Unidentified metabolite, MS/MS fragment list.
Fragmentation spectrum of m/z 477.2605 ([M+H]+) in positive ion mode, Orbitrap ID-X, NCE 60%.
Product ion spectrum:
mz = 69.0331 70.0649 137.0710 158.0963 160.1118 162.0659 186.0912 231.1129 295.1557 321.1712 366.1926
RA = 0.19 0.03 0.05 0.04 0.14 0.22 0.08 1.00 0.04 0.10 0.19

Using [M+H]+, the arithmetic 477.2605 - 1.0073 gives 476.2532 Da for M.
Within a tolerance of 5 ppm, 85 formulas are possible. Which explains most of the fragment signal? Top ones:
C26H32N6O3 -0.8 ppm, 100%
C17H34FN10O3P -1.0 ppm, 100%
C20H33N10O2P +1.4 ppm, 100%
Equal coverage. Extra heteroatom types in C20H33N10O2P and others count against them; C26H32N6O3 stands (-0.8 ppm, RDBE 14).
Breaking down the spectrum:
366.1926 C20H24N5O2+, loss of C6H9NO
321.1712 C19H21N4O+, loss of C7H12N2O2
231.1129 C13H15N2O2+, loss of C13H18N4O
186.0912 C12H12NO+, loss of C14H21N5O2
162.0659 C8H8N3O+, loss of C18H25N3O2
160.1118 C11H14N+, loss of C15H19N5O3
69.0331 C4H5O+, loss of C22H28N6O2
Suggested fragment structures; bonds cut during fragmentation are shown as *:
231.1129 *C(=O)c1ccc(N2CCCC(C(N)=O)C2)cc1
160.1118 *c1ccc(N2CCCC(*)C2)cc1
69.0331 *C(=O)C1CC1
Structure: NC(=O)C1CCCN(c2ccc(C(=O)Nc3ccc(N4CCN(C(=O)C5CC5)CC4)nc3)cc2)C1 (C26H32N6O3).
